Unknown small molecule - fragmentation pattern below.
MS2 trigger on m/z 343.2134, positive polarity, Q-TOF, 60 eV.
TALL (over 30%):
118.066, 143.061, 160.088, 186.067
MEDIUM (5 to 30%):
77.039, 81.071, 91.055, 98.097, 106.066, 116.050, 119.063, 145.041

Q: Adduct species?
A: [M+H]+
Q: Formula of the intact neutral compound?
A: C19H26N4O2
Q: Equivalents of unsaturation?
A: 9
Q: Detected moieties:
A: alcohol, urea, benzene ring, pyrazole
Q: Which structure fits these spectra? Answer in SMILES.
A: CC(C)n1nc(-c2ccccc2)cc1NC(=O)NC1CCCCC1O
Q: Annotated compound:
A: 1-[(1R,2R)-2-hydroxycyclohexyl]-3-[3-phenyl-1-(propan-2-yl)-1H-pyrazol-5-yl]urea
